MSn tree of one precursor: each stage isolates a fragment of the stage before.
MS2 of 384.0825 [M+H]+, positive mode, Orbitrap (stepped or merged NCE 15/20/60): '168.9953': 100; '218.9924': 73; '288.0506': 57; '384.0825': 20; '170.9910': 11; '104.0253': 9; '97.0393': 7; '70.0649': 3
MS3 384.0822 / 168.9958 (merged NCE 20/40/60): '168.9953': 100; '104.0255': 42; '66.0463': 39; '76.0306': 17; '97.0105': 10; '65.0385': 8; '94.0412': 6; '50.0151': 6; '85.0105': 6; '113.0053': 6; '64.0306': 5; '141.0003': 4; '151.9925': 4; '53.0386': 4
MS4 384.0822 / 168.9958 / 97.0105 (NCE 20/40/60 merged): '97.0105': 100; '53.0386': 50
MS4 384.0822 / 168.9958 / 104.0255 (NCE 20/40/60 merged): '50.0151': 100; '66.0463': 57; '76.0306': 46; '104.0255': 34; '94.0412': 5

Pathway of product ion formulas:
C16H16F2N3O4S+, minus C9H11F2N3O gives C7H5O3S+, minus C2O3 gives C5H5S+
C16H16F2N3O4S+, minus C9H11F2N3O gives C7H5O3S+, minus HO2S gives C7H4O+
What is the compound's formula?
C16H15F2N3O4S
Propose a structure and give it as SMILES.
O=C(c1ccccc1S(=O)(=O)C(F)F)N1CCC(Oc2cccnn2)C1
